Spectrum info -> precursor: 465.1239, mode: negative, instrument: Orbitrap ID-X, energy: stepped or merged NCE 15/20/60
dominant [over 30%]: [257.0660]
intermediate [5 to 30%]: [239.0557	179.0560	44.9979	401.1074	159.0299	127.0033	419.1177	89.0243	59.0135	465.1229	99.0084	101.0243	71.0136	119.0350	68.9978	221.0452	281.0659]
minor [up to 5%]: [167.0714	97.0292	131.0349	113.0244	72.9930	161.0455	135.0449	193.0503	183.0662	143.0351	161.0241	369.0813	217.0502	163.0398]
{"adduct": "[M+HCOO]-", "neutral_mass": "420.1268", "formula": "C17H24O12", "fragments": "401.1074 C17H21O11-, 257.0660 C11H13O7-, 239.0557 C11H11O6-, 179.0560 C6H11O6-, 44.9979 CHO2-", "diagnostic_ions": "59.0135 = acetate or sugar cross-ring ion", "rdbe": "6", "class": "Carbohydrates and carbohydrate conjugates", "np_class": "Terpenoids / Monoterpenoids", "smiles": "COC(=O)C1=COC(OC2OC(CO)C(O)C(O)C2O)C2C3(C)OC3C(O)C12O", "name": "Sesamoside", "main_family": "Lamiaceae"}
